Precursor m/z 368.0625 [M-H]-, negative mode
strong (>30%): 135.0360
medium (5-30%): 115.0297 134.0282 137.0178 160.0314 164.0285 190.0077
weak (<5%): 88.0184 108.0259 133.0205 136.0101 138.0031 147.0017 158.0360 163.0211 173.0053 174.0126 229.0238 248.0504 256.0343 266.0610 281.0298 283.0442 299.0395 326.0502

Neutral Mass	369.0696
Candidate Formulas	C17H12FN5O2S (+0.5 ppm), C12H20Cl2F3NO4 (-6.4 ppm), C10H12F4N7O2P (-7.7 ppm); 136 CHNOPSFCl formulas within 10 ppm
Formula	C17H12FN5O2S
Fragments	190.0077 C8H4N3OS-; 164.0285 C7H6N3S-; 160.0314 C8H3FN3-; 135.0360 C7H4FN2-; 115.0297 C7H3N2-
Groups	amide; benzene ring; imidazole; thiazole; aryl fluoride
Smiles	CC(=O)Nc1nc2ccc(NC(=O)c3cc(F)cc4[nH]cnc34)cc2s1
Instrument	Bruker timsTOF Pro 2
Collision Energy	60 eV
Ccs	187.3
